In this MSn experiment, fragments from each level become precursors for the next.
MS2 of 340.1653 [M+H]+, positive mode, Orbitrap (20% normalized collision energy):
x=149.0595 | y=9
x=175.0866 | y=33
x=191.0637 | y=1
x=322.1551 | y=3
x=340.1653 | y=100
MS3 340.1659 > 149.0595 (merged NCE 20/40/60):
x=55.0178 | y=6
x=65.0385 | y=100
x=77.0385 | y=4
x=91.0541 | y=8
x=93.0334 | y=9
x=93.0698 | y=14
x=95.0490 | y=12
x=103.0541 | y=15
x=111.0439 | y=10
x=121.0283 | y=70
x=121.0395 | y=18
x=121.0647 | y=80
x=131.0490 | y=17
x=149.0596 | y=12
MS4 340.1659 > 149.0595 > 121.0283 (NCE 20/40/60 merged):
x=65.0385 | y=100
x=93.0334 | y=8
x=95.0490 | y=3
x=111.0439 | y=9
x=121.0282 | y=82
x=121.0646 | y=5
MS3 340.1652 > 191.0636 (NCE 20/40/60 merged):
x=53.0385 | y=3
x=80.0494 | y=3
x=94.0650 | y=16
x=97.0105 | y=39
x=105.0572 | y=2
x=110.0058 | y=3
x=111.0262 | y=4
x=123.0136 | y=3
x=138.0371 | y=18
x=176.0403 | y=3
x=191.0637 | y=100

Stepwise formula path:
C19H22N3O3+ -(C10H13N3O)-> C9H9O2+ -(C2H4)-> C7H5O2+
Neutral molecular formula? C19H21N3O3. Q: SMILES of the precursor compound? CCOc1ccccc1C(=O)NCCc1nc(-c2ccco2)cn1C.
